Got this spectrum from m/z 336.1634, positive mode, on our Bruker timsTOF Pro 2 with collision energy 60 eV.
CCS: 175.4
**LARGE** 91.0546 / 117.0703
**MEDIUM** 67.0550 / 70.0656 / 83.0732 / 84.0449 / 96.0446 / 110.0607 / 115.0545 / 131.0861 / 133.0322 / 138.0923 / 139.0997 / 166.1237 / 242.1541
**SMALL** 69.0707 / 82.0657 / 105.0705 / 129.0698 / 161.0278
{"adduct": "[M+H]+", "precursor_ion": "C18H26NO3S+", "fragments": "242.1541 C16H20NO+, 138.0923 C8H12NO+, 133.0322 C5H9O2S+, 117.0703 C9H9+, 91.0546 C7H7+", "diagnostic_ions": "91.0546 = benzyl/tropylium; 70.0656 = pyrrolinium (proline/pyrrolidine immonium)", "formula": "C18H25NO3S", "smiles": "O=C(CC1CCS(=O)(=O)C1)N1CCCC1CCc1ccccc1"}
